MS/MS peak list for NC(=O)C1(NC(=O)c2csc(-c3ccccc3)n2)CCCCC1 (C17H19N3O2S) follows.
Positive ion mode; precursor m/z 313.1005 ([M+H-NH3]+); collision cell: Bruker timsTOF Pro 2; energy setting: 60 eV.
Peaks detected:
160.0224 [999] 116.0503 [560] 188.0169 [458]
133.0113 [287] 128.0504 [117] 89.0397 [97]
84.9751 [75] 159.0153 [47]
